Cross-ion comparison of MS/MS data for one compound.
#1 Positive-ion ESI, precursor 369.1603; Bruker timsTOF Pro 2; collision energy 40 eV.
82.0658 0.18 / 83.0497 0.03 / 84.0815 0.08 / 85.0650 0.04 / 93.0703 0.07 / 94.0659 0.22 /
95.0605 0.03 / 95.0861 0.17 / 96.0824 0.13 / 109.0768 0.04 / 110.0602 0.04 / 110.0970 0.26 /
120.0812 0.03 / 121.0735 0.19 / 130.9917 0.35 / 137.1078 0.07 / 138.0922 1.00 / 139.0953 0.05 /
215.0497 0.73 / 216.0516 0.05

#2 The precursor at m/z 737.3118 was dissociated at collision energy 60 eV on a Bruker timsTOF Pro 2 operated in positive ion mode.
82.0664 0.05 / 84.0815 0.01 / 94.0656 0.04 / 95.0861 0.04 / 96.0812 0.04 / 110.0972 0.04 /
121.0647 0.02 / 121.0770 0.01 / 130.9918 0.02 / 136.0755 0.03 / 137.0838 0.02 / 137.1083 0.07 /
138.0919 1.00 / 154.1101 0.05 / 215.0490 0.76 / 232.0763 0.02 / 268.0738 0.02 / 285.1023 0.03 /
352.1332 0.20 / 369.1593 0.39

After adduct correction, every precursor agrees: 368.1530 from 369.1603 as [M+H]+, 368.1523 from 737.3118 as [2M+H]+.
FORMULA	C16H24N4O4S
FRAGMENTS	from the [2M+H]+ precursor, 369.1593 C16H25N4O4S+, 138.0919 C8H12NO+, 137.1083 C8H13N2+, 96.0812 C6H10N+, 82.0664 C5H8N+
SMILES	O=C1CCC(NS(=O)(=O)c2cnn(C3CCOCC3)c2)C2(CCC2)N1
